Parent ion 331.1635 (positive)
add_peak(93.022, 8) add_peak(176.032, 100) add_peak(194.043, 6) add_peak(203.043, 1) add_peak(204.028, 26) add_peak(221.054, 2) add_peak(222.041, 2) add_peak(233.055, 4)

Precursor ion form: [M+H]+
Monoisotopic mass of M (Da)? 330.1555
What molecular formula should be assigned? C16H21F3N2O2
Annotate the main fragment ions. 233.055 C9H8F3N2O2+; 204.028 C8H5F3NO2+; 176.032 C7H5F3NO+
Which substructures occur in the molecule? amide; pyridine; trifluoromethyl
Proposed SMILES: CC1CCCC(C)N(C(=O)c2cccc(OCC(F)(F)F)n2)C1
Instrument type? Bruker timsTOF Pro 2
Which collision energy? 40 eV
Collision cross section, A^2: 171.7
